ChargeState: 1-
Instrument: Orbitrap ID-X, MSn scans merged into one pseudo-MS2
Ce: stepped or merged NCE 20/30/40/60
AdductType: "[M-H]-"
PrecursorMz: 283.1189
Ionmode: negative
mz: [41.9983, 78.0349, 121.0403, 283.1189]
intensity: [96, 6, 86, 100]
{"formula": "C15H16N4O2", "fragments": "121.0403 C6H5N2O-, 78.0349 C5H4N-, 41.9983 CNO-", "class": "Organoheterocyclic compounds > Pyridines and derivatives > Pyridinecarboxylic acids and derivatives", "groups": "amide, pyridine", "smiles": "CC(CNC(=O)c1cccnc1)NC(=O)c1cccnc1", "name": "Nicaraven"}
